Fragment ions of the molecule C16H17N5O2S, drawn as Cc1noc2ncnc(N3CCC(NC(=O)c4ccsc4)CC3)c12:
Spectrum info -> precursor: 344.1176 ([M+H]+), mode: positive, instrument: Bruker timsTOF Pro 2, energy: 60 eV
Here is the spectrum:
mz,intensity
80.014,18
80.050,20
82.996,16
104.050,43
107.025,11
109.041,6
110.991,100
116.050,29
131.062,42
132.045,16
136.051,6
141.046,20
143.061,9
159.056,34
163.062,11
168.057,10
185.059,13
186.067,34
187.064,41
201.078,7
Collision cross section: 181.1
